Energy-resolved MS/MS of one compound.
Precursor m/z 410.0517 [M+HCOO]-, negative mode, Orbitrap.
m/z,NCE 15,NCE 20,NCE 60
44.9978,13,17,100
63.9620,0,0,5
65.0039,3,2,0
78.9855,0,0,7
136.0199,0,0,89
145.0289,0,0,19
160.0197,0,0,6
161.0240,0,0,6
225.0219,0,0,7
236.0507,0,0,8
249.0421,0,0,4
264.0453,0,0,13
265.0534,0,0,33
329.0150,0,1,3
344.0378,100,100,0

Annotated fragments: 145.0289 C9H5O2-, 136.0199 C7H3FNO-
Determine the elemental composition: C17H13F2NO4S
Structure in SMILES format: CS(=O)(=O)c1ccc(Oc2cc(F)cc(C#N)c2)c2c1C(O)C(F)C2
What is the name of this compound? HIF-2alpha-IN-2
